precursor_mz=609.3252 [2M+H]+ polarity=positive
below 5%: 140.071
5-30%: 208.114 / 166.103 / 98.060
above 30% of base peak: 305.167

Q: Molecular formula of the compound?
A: C17H21FN2O2
Q: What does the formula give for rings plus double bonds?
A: 8
Q: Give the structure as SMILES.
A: Cc1cc(F)cc2c1CN(C(=O)CC1CCCC(=O)N1)CC2
Q: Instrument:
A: Bruker timsTOF Pro 2
Q: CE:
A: 20/40/60 eV combined
Q: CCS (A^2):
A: 232.2
